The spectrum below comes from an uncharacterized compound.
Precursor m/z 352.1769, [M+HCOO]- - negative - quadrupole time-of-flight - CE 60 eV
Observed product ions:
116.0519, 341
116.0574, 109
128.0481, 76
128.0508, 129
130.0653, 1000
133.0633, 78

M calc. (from [M+HCOO]-): 352.1769 - 44.9982 = 307.1787 Da
Got 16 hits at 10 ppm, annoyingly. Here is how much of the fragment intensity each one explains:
C18H21N5 -3.3 ppm, 100%
C15H22FN5O -7.0 ppm, 100%
C17H26ClN3 -9.2 ppm, 100%
C13H21N7O2 +9.8 ppm, 100%
Candidate C18H21N5 preferred (-3.3 ppm, RDBE 11); candidates such as C17H26ClN3 achieve the same coverage only with more heteroatom kinds.
Reading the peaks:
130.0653 C9H8N-, loss of C10H14N4O2
128.0508 C9H6N-, loss of C10H16N4O2
116.0519 C8H6N-, loss of C11H16N4O2
Product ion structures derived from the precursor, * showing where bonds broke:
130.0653 *CNc1cccc(C#C)c1
128.0508 *CNc1cccc(C#C)c1
116.0519 *Nc1cccc(C#C)c1
The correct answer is 3-ethynyl-N-{[2-(4-methylpiperazin-1-yl)pyrimidin-5-yl]methyl}aniline, C18H21N5, SMILES C#Cc1cccc(NCc2cnc(N3CCN(C)CC3)nc2)c1.
